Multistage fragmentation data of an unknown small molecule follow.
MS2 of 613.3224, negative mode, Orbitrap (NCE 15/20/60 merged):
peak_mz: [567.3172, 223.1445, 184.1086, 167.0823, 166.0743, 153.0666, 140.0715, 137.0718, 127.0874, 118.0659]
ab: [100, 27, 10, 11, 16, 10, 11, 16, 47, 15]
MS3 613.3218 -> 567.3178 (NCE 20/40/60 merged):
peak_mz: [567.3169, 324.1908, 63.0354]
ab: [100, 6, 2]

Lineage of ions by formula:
C32H45N4O8- -(CH2O2)-> C31H43N4O6-
Q: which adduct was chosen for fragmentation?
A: [M+HCOO]-
Q: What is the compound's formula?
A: C31H44N4O6
Q: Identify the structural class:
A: Carboxylic acids and derivatives / Amino acids, peptides, and analogues
Q: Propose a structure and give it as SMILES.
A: CC(C)CC1NC(=O)C(Cc2ccccc2)NC(=O)C(CCCCCC(=O)C2CO2)NC(=O)C2CCCCN2C1=O
